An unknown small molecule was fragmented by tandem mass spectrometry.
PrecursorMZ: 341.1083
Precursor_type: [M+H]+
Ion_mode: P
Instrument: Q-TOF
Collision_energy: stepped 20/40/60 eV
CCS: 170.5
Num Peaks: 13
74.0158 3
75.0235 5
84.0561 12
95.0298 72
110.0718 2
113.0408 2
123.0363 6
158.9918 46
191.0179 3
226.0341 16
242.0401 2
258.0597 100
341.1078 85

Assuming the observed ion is [M+H]+, M is 341.1083 - 1.0073 = 340.1010 Da.
Elemental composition C14H17FN4O3S (+1.4 ppm, RDBE 8), picked from 91 formulas within 10 ppm.
Working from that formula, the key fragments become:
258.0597 C11H13FNO3S+, loss of C3H5N3
226.0341 C10H9FNO2S+, loss of C4H9N3O
158.9918 C6H4FO2S+, loss of C8H14N4O
95.0298 C6H4F+, loss of C8H14N4O3S
84.0561 C3H6N3+, loss of C11H12FNO3S
75.0235 C6H3+, loss of C8H15FN4O3S
Assign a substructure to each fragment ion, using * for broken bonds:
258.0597 *C1CC(OC)CN1S(=O)(=O)c1ccc(F)cc1
226.0341 *C1CC(*)N(S(=O)(=O)c2ccc(F)cc2)C1
158.9918 *S(=O)(=O)c1ccc(F)cc1
95.0298 *c1ccc(F)cc1
Structure: COC1CC(c2nncn2C)N(S(=O)(=O)c2ccc(F)cc2)C1 (C14H17FN4O3S).
